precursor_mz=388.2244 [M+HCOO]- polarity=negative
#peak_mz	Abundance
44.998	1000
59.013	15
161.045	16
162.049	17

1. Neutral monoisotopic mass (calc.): 343.2260
2. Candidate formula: C20H29N3O2
3. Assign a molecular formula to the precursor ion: C21H30N3O4-
4. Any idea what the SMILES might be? O=C(NCCC(=O)N1CCCCC1)NCC1CCCc2ccccc21
5. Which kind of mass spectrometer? Orbitrap ID-X
6. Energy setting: merged NCE 15/20/60
